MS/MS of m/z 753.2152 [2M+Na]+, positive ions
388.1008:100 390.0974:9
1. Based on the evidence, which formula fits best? C15H19ClF3N3O2
2. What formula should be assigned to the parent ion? C30H38Cl2F6N6NaO4+
3. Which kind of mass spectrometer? Bruker timsTOF Pro 2
4. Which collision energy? 40 eV
5. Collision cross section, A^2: 243.4
